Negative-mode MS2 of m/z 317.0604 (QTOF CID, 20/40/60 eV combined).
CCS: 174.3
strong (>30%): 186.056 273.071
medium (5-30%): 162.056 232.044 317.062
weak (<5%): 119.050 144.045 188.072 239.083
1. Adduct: [M-H]-
2. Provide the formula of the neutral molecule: C15H14N2O4S
3. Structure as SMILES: O=C(NCCc1nc(C(=O)O)cs1)c1ccc2c(c1)CCO2
4. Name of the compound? 2-{2-[(2,3-dihydro-1-benzofuran-5-yl)formamido]ethyl}-1,3-thiazole-4-carboxylic acid
